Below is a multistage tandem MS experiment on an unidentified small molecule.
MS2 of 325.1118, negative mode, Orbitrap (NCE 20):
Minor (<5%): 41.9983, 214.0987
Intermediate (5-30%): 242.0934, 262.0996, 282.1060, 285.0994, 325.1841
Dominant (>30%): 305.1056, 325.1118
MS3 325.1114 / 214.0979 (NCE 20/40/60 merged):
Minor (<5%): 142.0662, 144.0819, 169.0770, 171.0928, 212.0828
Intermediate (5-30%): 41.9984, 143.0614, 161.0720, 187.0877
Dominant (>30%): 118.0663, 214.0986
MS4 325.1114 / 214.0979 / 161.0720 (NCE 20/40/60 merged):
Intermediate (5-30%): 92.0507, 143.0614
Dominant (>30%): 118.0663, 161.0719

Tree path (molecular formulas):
C14H15F2N4O3-, minus C2H3F2NO2 gives C12H12N3O-, minus C3H3N gives C9H9N2O-
1. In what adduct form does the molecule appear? [M-H]-
2. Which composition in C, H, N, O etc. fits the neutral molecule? C14H16F2N4O3
3. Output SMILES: NC(CC(F)F)C(=O)Nc1ccc(C2CC(=O)NC(=O)N2)cc1
